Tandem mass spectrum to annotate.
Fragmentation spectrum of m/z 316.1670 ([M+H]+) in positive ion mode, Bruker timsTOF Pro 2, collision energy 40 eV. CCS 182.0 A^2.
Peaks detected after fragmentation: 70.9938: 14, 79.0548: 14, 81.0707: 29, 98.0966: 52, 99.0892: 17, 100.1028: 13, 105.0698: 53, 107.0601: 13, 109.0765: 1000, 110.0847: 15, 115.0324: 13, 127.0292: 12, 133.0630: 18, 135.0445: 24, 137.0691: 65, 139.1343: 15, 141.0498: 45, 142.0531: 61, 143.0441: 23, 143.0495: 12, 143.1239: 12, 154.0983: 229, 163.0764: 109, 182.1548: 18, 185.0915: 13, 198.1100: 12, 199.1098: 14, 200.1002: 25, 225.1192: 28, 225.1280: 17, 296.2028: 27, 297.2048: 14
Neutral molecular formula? C17H21N3O3. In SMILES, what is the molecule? Cc1n[nH]c(C)c1CC(=O)NC(C)(C)c1ccc2c(c1)OCO2.
